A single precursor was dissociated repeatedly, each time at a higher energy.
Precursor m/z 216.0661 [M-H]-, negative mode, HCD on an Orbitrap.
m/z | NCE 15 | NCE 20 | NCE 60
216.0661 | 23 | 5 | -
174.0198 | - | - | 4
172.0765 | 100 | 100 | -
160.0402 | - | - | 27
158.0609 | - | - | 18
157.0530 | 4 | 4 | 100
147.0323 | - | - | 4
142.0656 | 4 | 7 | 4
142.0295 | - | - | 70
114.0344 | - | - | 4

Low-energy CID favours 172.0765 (C11H10NO-), whereas high-energy CID favours 157.0530 (C10H7NO-).
1. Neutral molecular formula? C12H11NO3
2. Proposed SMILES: COc1ccc2nc(C)cc(C(=O)O)c2c1
